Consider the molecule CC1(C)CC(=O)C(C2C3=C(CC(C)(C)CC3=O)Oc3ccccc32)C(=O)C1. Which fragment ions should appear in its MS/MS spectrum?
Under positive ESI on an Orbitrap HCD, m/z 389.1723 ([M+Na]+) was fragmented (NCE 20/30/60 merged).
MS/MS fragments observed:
m/e | 163.073 | 171.044 | 181.083 | 227.107 | 389.172
RelativeIntensity | 1000 | 275 | 36 | 431 | 211
label | C8H12NaO2+ | C11H7O2+ | - | C15H15O2+ | C23H26NaO4+
